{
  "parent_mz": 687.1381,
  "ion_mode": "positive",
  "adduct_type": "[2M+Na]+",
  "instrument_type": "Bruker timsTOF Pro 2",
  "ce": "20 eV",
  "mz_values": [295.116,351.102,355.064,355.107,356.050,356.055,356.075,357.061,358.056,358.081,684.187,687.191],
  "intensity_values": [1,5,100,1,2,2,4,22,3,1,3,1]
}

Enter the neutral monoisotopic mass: 332.0739. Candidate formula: C14H15ClF2N2O3. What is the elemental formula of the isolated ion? C28H30Cl2F4N4NaO6+.
